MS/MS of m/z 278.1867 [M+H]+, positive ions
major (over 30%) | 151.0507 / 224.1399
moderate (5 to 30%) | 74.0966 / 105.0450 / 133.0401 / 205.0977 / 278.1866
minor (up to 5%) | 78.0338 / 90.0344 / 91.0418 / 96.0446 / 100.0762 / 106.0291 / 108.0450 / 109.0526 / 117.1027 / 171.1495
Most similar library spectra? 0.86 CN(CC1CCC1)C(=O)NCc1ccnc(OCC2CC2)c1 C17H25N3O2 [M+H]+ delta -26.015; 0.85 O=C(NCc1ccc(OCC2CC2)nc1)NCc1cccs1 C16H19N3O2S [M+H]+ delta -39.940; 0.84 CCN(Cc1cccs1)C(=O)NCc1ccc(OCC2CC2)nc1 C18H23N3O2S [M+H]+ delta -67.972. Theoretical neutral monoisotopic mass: 277.1790. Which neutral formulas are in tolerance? C15H23N3O2 (+1.4 ppm), C12H24FN3O3 (-2.7 ppm), C14H28ClNO2 (-5.2 ppm), C8H20FN9O (+7.0 ppm); 7 CHNOPSFCl formulas within 10 ppm. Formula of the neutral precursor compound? C15H23N3O2. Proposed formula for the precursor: C15H24N3O2+. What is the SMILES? c1cc(OCC2CC2)ncc1CNC(=O)N(CC)CC. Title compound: 1-{[6-(cyclopropylmethoxy)pyridin-3-yl]methyl}-3,3-diethylurea. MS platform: Bruker timsTOF Pro 2. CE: stepped 20/40/60 eV. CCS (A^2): 172.8.
